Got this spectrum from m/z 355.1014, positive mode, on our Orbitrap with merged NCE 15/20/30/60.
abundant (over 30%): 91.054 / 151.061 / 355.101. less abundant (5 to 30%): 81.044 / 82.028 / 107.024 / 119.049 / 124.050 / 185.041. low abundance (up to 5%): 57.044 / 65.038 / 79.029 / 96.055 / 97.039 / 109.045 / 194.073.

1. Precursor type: [M+H]+
2. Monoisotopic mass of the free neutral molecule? 354.0940
3. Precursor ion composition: C15H14F3N4O3+
4. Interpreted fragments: 185.041 C9H7F2O2+; 151.061 C6H7N4O+; 119.049 C8H7O+; 91.054 C7H7+; 65.038 C5H5+
5. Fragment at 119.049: C8H7O+
6. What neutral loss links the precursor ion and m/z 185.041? C6H7FN4O
7. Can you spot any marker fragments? 91.054 = benzyl/tropylium
8. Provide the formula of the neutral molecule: C15H13F3N4O3
9. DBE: 10
10. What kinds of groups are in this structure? alcohol, aniline nitrogen, benzene ring, pyrimidine, trifluoromethyl
11. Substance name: 2-({3-methyl-[1,2]oxazolo[5,4-d]pyrimidin-4-yl}amino)-2-[2-(trifluoromethoxy)phenyl]ethan-1-ol
12. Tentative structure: Cc1noc2ncnc(NC(CO)c3ccccc3OC(F)(F)F)c12
